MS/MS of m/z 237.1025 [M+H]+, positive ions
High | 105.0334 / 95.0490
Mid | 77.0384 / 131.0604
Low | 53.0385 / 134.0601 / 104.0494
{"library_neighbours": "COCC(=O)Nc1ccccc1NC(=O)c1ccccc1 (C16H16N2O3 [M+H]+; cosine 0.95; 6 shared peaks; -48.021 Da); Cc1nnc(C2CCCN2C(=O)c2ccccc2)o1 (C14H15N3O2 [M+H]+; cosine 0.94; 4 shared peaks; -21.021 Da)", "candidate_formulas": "C15H12N2O (+1.1 ppm), C7H13F5N2O (+1.8 ppm), C7H16N4O3S (+3.9 ppm); 5 CHNOPSFCl formulas within 5 ppm", "formula": "C15H12N2O", "diagnostic_ions": "105.0334 = benzoyl; 77.0384 = phenyl", "rdbe": "11", "class": "Indoles", "smiles": "O=C(Nc1ccc2[nH]ccc2c1)c1ccccc1", "name": "N-(1H-indol-5-yl)benzamide", "instrument": "Orbitrap ID-X", "collision_energy": "NCE 60%"}
